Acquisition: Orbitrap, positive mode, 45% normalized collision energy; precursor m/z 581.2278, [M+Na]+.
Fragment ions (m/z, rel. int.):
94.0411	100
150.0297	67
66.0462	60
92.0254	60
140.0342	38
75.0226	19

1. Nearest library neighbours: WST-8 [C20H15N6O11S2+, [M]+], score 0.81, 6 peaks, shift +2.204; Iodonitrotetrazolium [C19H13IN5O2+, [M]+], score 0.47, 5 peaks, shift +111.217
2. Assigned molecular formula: C30H31FN6O4
